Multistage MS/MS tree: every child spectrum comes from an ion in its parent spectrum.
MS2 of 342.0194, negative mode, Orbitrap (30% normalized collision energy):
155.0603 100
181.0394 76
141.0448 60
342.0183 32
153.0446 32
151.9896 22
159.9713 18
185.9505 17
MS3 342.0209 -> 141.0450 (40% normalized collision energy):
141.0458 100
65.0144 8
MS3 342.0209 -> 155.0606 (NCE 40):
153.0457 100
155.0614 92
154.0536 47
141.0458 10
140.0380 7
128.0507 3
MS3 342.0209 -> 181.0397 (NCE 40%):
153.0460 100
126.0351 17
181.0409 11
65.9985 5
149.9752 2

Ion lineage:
C17H10Cl2N3O- -(C8H5Cl2NO)-> C9H5N2-
C17H10Cl2N3O- -(C7H3Cl2NO)-> C10H7N2-
C17H10Cl2N3O- -(C6H5Cl2N)-> C11H5N2O-
Question: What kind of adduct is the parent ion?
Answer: [M-H]-
Question: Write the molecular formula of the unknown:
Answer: C17H11Cl2N3O
Question: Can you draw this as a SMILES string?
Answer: O=C(Cn1cc(C#N)c2ccccc21)Nc1cccc(Cl)c1Cl
Question: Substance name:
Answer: 2-(3-cyano-1H-indol-1-yl)-N-(2,3-dichlorophenyl)acetamide
